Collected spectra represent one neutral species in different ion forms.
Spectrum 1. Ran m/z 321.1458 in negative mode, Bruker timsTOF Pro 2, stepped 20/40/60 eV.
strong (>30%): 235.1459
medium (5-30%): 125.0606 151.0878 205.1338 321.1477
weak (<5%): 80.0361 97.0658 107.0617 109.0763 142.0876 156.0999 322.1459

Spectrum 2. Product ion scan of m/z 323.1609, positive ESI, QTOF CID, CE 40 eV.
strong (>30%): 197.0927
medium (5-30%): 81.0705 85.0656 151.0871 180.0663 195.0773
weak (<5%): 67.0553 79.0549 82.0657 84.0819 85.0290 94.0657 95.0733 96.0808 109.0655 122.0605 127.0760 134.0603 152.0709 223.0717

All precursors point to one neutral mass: 322.1531 from 321.1458 as [M-H]-, 322.1536 from 323.1609 as [M+H]+.
Formula:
C16H22N2O5
What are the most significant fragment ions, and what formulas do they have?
from the [M+H]+ precursor, 197.0927 C9H13N2O3+; 180.0663 C9H10NO3+; 151.0871 C8H11N2O+; 85.0656 C5H9O+; 81.0705 C6H9+
Assigned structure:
O=C(O)c1cc(C2CCN(C(=O)CC3CCCCO3)CC2)no1
Annotated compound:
3-{1-[2-(oxan-2-yl)acetyl]piperidin-4-yl}-1,2-oxazole-5-carboxylic acid
